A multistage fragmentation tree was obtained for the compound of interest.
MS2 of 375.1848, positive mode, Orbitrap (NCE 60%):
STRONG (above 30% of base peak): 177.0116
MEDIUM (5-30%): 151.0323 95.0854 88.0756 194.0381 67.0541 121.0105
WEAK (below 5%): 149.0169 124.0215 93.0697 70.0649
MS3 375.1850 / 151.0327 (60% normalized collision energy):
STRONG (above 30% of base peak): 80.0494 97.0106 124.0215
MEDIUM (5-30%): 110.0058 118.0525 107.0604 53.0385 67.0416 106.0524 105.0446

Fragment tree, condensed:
C19H27N4O2S+, minus C12H20N2O2 gives C7H7N2S+
Which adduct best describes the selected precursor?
[M+H]+
Empirical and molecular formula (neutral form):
C19H26N4O2S
Structure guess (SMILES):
CC(NC(=O)c1ccc(-c2ccn[nH]2)s1)C1(N2CCOCC2)CCCC1
